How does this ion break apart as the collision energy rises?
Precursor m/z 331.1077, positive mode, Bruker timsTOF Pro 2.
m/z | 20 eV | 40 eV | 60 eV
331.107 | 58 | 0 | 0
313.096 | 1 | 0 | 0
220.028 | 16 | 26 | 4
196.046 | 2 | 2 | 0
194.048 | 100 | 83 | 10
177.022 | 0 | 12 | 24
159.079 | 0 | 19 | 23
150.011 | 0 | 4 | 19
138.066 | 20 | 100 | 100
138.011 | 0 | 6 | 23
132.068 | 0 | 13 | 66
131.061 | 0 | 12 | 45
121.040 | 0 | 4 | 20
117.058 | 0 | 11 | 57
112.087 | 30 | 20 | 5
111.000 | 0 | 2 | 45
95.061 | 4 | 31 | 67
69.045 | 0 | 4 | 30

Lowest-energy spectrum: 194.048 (C9H9ClN3+) on top. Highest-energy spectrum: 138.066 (C6H8N3O+) on top.
{"adduct": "[M+H]+", "fragments": "220.028 C10H7ClN3O+, 194.048 C9H9ClN3+, 177.022 C9H6ClN2+, 138.066 C6H8N3O+, 121.040 C6H5N2O+, 112.087 C5H10N3+, 111.000 C6H4Cl+, 95.061 C5H7N2+", "formula": "C15H15ClN6O", "smiles": "Cc1n[nH]c(C)c1NC(=O)Nc1ccn(-c2ccccc2Cl)n1"}
